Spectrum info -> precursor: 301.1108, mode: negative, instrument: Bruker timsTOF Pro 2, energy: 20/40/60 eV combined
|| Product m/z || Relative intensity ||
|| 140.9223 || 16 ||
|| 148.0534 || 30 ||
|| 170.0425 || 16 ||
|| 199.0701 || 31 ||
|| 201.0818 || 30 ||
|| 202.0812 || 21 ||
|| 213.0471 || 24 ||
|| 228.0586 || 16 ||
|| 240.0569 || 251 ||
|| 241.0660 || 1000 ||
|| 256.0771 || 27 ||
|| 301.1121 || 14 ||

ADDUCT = [M-H]-
CANDIDATE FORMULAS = C15H15FN4O2 (+0.6 ppm), C11H24Cl2N2O3 (+5.6 ppm), C10H18N6O3S (+6.5 ppm), C7H20ClFN8S (-7.8 ppm), C17H18O5 (+8.8 ppm); 42 CHNOPSFCl formulas within 10 ppm
FORMULA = C15H15FN4O2
FRAGMENTS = 240.0569 C13H7FN3O-
GROUPS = alcohol; benzene ring; pyrimidine; aryl fluoride
SMILES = Cc1noc2ncnc(N(CCO)Cc3cccc(F)c3)c12
